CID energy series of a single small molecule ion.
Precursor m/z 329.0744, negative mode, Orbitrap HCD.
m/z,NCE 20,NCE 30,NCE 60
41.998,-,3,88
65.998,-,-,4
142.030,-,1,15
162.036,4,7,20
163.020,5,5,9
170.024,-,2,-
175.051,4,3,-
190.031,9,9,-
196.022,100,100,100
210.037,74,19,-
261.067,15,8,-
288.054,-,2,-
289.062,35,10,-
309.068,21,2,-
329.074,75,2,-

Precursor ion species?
[M-H]-
Which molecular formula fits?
C17H12F2N2O3
Structure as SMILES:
c12ccccc1C(F)(F)C(=O)N(CC(=O)Nc1ccccc1)C2=O
